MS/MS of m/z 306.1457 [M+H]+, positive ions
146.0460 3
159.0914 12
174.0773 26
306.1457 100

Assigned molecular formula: C16H15N7
Give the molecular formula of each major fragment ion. 174.0773 C8H8N5+, 159.0914 C10H11N2+
How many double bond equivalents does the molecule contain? 13
Connectivity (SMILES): Cc1nc2ccccc2n1C1CN(c2ccc3nncn3n2)C1
Instrument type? Orbitrap ID-X
CE: NCE 20%
